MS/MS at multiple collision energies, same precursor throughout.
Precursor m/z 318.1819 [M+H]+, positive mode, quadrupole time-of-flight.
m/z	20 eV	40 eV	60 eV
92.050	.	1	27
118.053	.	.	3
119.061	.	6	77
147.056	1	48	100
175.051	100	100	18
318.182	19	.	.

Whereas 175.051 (C9H7N2O2+) is the most intense fragment under gentle conditions, 147.056 (C8H7N2O+) prevails under harsh ones.
Fragments: 175.051 C9H7N2O2+, 147.056 C8H7N2O+, 119.061 C7H7N2+, 92.050 C6H6N+
Formula: C17H23N3O3
Smiles: CC(C)COC1CCN(C(=O)c2ccc3[nH]c(=O)n(C)c3c2)C1
